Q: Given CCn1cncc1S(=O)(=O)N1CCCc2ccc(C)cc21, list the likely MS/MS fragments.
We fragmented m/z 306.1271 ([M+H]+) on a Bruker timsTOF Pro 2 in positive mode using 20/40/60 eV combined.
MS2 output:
- STRONG [30-100%]: 97.0765 [C5H9N2+], 130.0657 [C9H8N+], 131.0732 [C9H9N+], 146.0969 [C10H12N+], 161.0382 [C5H9N2O2S+], 306.1275 [C15H20N3O2S+]
- MEDIUM [5-30%]: 69.0454 [C3H5N2+], 87.0017 [C2H3N2S+], 114.9965 [C3H3N2OS+]
- WEAK [0-5%]: 68.0375 [C3H4N2+], 129.0696 [C10H9+], 144.0808 [C10H10N+]
Ion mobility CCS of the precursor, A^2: 168.3
